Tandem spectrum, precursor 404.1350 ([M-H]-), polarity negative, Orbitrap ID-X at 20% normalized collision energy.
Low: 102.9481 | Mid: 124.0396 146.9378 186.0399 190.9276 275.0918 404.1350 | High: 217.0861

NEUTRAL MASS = 405.1424
FORMULA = C20H23NO8
FRAGMENTS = 217.0861 C13H13O3-, 186.0399 C7H8NO5-, 124.0396 C6H6NO2-
SMILES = CCCc1cc(=O)oc2c(C)c(OCC(=O)NC(CCC(=O)O)C(=O)O)ccc12
NAME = EiM07-16914
